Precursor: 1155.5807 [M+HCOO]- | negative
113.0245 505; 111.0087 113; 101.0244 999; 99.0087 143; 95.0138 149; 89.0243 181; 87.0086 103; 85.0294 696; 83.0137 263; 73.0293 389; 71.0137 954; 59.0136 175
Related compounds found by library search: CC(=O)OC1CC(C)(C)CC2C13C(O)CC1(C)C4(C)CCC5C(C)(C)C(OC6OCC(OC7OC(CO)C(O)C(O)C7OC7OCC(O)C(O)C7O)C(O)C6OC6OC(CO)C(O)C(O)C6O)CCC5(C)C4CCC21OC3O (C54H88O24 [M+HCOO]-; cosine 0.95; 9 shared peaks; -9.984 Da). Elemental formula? C53H90O24. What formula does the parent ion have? C54H91O26-. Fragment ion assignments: 113.0245 C5H5O3-, 101.0244 C4H5O3-, 89.0243 C3H5O3-, 85.0294 C4H5O2-, 83.0137 C4H3O2-, 73.0293 C3H5O2-, 71.0137 C3H3O2-, 59.0136 C2H3O2-. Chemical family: Lipids and lipid-like molecules / Prenol lipids. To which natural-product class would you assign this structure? Terpenoids > Triterpenoids > Oleanane triterpenoids. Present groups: alcohol; glycoside. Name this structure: Hosenkoside M. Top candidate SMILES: CC(COC1OC(CO)C(O)C(O)C1O)C1CCC2(CCC3(C)C(CCC4C5(C)CCC(OC6OC(CO)C(O)C(O)C6OC6OCC(O)C(O)C6O)C(C)(COC6OC(CO)C(O)C(O)C6O)C5CCC43C)C2O)CO1. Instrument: Orbitrap ID-X. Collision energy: NCE 60.
